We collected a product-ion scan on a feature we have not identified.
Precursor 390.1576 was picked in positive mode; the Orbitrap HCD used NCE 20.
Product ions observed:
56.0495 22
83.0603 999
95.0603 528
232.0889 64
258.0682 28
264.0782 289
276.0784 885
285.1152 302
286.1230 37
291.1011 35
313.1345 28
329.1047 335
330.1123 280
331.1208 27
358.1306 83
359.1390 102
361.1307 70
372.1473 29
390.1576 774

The [M+H]+ assignment implies a neutral mass of 390.1576 - 1.0073 = 389.1503 Da.
Accurate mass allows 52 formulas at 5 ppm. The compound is C18H20FN5O4 (+1.0 ppm, 11 rings plus double bonds).
Product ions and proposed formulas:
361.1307 C17H18FN4O4+, loss of CH3N
359.1390 C17H18FN5O3+, loss of CH3O
358.1306 C17H17FN5O3+, loss of methanol (CH4O)
329.1047 C16H14FN4O3+, loss of C2H7NO
285.1152 C15H14FN4O+, loss of C3H7NO3
276.0784 C13H11FN3O3+, loss of C5H10N2O
264.0782 C12H11FN3O3+, loss of C6H10N2O
95.0603 C5H7N2+, loss of C13H14FN3O4
83.0603 C4H7N2+, loss of C14H14FN3O4
Rough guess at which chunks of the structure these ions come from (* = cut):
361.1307 *C1CN(c2nc3c(cc2F)c(=O)c(C(=O)O)cn3C2CC2)CC1=NOC
359.1390 *N=C1CN(c2nc3c(cc2F)c(=O)c(C(=O)O)cn3C2CC2)CC1CN
358.1306 *N=C1CN(c2nc3c(cc2F)c(=O)c(C(=O)O)cn3C2CC2)CC1CN
329.1047 *N=C1CN(c2nc3c(cc2F)c(=O)c(C(=O)O)cn3C2CC2)CC1*
Compound: Gemifloxacin. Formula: C18H20FN5O4. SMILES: CON=C1CN(c2nc3c(cc2F)c(=O)c(C(=O)O)cn3C2CC2)CC1CN.
Alternative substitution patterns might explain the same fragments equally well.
